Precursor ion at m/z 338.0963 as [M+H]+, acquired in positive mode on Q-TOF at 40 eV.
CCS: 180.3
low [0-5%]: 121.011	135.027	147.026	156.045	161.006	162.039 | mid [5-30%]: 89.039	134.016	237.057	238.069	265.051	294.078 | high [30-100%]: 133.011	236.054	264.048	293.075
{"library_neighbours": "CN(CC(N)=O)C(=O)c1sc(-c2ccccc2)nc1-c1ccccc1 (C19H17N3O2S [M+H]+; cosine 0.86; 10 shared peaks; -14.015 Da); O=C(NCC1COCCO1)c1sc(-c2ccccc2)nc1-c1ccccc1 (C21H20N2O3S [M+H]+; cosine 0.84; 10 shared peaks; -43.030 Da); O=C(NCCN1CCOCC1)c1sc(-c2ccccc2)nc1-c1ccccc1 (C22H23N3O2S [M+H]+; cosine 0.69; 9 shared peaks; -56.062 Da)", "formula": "C18H15N3O2S", "neutral_losses": "CH3NO (formamide (or NH3 + CO)) to 293.075", "smiles": "NC(=O)CNC(=O)c1sc(-c2ccccc2)nc1-c1ccccc1"}
